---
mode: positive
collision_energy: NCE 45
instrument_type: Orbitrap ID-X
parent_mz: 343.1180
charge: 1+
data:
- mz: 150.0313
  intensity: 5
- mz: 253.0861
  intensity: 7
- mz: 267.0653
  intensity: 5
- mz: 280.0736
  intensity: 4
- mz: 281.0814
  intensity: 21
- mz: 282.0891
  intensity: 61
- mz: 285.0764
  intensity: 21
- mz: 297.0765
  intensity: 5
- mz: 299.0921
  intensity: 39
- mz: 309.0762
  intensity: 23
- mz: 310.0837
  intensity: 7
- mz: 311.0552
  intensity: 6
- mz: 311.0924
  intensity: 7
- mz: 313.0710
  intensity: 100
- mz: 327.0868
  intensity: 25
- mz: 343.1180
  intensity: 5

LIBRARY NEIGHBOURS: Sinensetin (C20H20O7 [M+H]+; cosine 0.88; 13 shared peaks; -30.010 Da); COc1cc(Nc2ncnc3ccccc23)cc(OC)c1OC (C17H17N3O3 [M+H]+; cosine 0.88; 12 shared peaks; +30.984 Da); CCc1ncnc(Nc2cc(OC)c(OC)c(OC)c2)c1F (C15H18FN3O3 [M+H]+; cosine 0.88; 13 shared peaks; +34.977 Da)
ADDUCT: [M+H]+
CANDIDATE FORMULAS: C10H20F2N6OS2 (-0.2 ppm), C19H18O6 (+1.1 ppm), C11H21F2N4O2PS (+4.8 ppm); 40 CHNOPSFCl formulas within 5 ppm
FORMULA: C19H18O6
FRAGMENTS: 313.0710 C17H13O6+, 299.0921 C17H15O5+, 282.0891 C17H14O4+
CLASS: O-methylated flavonoids
NP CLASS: Shikimates and Phenylpropanoids / Flavonoids
SMILES: COc1ccc(-c2cc(=O)c3c(OC)c(OC)c(OC)cc3o2)cc1
NAME: Scutellarein tetramethyl ether
REPORTED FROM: Orthosiphon grandiflorus, Orthosiphon aristatus, Citrus reticulata, Citrus deliciosa and others
